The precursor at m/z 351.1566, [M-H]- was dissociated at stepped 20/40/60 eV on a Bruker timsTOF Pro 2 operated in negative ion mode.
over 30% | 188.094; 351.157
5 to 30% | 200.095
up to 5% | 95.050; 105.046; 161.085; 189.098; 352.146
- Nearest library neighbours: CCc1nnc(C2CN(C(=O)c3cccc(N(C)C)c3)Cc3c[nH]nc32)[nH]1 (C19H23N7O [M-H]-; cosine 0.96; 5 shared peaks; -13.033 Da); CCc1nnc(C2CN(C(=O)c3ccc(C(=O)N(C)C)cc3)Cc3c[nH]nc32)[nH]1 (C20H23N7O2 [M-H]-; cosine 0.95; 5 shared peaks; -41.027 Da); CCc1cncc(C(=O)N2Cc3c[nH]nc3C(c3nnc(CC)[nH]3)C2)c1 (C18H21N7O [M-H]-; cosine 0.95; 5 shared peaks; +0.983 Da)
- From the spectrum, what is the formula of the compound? C18H20N6O2
- Annotated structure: CCc1nc(C2CN(C(=O)c3ccc(OC)cc3)Cc3cn[nH]c32)n[nH]1
